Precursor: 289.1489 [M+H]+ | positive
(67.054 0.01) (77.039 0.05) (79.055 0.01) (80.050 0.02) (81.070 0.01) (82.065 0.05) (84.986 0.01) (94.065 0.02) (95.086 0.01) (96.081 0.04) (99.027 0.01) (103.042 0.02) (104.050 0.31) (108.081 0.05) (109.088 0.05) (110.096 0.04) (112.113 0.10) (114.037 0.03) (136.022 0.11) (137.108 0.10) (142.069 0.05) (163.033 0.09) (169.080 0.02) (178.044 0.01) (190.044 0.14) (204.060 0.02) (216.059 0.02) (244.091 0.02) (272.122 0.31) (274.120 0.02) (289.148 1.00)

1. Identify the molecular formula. C15H20N4S
2. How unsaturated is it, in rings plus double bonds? 8
3. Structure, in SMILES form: NCCC1CCN(c2nc(-c3ccccc3)ns2)CC1
4. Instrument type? Bruker timsTOF Pro 2
5. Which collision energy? 20/40/60 eV combined
6. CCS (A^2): 170.6
